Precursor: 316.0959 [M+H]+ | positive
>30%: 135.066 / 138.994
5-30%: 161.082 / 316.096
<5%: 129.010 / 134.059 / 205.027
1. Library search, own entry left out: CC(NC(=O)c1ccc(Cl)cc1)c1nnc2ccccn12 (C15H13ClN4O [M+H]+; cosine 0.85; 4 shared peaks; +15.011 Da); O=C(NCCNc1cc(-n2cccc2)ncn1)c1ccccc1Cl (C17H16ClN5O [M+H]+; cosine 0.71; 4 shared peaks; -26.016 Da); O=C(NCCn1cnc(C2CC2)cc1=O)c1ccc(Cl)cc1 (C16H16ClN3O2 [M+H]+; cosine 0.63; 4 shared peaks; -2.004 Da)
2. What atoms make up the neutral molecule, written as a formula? C15H14ClN5O
3. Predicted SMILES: O=C(NCCCc1cnc2ncnn2c1)c1cccc(Cl)c1
4. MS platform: Orbitrap ID-X
5. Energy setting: NCE 45%
